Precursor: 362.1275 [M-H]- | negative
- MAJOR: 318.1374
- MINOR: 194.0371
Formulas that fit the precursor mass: C18H22ClN3O3 (-0.5 ppm), C9H15F6N9 (-1.9 ppm), C12H23F2NO9 (+1.9 ppm), C13H25ClF3N3OS (-3.1 ppm), C10H20F3N5O6 (-4.9 ppm); 40 CHNOPSFCl formulas within 5 ppm
Deduce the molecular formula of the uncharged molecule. C18H22ClN3O3
Precursor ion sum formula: C18H21ClN3O3-
Which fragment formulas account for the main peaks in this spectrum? 318.1374 C17H21ClN3O-; 194.0371 C10H9ClNO-
Functional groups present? carboxylic acid; amide; benzene ring; pyrazole; aryl chloride
Known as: 2-(4-chlorophenyl)-2-[2-(1,3,5-trimethyl-1H-pyrazol-4-yl)acetamido]butanoic acid
Molecular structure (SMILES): CCC(NC(=O)Cc1c(C)nn(C)c1C)(C(=O)O)c1ccc(Cl)cc1
Instrument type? Orbitrap ID-X
Energy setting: NCE 20
